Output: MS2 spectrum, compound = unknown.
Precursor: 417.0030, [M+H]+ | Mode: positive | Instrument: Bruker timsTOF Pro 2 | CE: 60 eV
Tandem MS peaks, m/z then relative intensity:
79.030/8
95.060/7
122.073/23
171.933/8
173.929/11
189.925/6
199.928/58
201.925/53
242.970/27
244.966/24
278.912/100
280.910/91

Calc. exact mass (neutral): 415.9954. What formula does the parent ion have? C14H15BrFN4O3S+. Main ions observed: 278.912 C8H5BrFO3S+. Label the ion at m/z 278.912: C8H5BrFO3S+. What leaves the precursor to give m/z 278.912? C6H10N4. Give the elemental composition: C14H14BrFN4O3S. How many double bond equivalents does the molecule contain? 9. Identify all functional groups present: amide, aniline nitrogen, benzene ring, aryl fluoride, aryl bromide. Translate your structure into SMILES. CS(=O)(=O)c1cc(Br)cc(C(=O)NCCNc2cnccn2)c1F.
